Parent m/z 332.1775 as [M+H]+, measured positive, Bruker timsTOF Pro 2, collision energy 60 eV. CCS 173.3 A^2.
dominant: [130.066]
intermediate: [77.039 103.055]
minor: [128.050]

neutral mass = 331.1696
candidate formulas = C20H26ClNO (-0.2 ppm), C18H22FN3O2 (+1.9 ppm), C13H22F5N3O (+5.8 ppm); 37 CHNOPSFCl formulas within 10 ppm
formula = C18H22FN3O2
name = 4-{[(2S,4R)-4-fluoro-2-(morpholine-4-carbonyl)pyrrolidin-1-yl]methyl}-1H-indole
smiles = O=C(C1CC(F)CN1Cc1cccc2[nH]ccc12)N1CCOCC1
